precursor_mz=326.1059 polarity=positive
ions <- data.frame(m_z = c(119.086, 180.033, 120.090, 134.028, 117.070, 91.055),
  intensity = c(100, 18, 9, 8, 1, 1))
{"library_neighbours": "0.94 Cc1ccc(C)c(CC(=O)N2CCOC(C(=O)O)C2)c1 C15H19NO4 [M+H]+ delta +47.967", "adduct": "[M+H]+", "candidate_formulas": "C12H21Cl2F4N (-0.3 ppm), C15H19NO5S (+0.7 ppm), C16H20FNOS2 (+4.9 ppm), C11H12F5N5O (+7.5 ppm), C15H16FNO6 (+7.6 ppm); 58 CHNOPSFCl formulas within 10 ppm", "formula": "C15H19NO5S", "smiles": "CCc1ccccc1CC(=O)N1CCS(=O)(=O)CC1C(=O)O", "name": "4-[2-(2-ethylphenyl)acetyl]-1,1-dioxo-1lambda6-thiomorpholine-3-carboxylic acid", "instrument": "Bruker timsTOF Pro 2", "collision_energy": "20 eV", "ccs": "172.1"}
